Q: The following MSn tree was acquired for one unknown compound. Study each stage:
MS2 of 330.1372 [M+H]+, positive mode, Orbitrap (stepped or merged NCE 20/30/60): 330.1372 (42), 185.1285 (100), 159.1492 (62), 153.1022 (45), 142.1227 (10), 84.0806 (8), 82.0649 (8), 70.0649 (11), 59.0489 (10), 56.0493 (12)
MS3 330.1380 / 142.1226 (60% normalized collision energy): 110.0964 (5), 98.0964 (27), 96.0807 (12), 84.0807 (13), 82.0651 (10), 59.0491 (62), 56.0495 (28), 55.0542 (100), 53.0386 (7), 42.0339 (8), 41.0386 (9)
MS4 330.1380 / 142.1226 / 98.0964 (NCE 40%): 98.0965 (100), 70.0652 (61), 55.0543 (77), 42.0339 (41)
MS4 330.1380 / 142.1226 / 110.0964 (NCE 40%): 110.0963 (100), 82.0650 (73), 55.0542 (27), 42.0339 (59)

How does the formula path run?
C15H22ClFN3O2+, minus C7H6ClFN2O gives C8H16NO+, minus C2H4O gives C6H12N+
C15H22ClFN3O2+, minus C7H6ClFN2O gives C8H16NO+, minus CH4O gives C7H12N+
1. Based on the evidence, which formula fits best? C15H21ClFN3O2
2. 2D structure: COCCN1CCC(CNC(=O)Nc2ccc(F)c(Cl)c2)C1
